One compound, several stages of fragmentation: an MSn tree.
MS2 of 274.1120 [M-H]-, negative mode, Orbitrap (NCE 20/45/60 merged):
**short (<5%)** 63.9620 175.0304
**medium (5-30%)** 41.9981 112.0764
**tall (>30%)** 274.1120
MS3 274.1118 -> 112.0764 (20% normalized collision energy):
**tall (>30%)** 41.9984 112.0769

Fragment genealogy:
C12H20NO4S- -(C6H10O3S)-> C6H10NO-
Question: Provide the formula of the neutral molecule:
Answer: C12H21NO4S
Question: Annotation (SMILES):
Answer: O=C(NS(=O)(=O)CC1CCCCO1)C1CCCC1
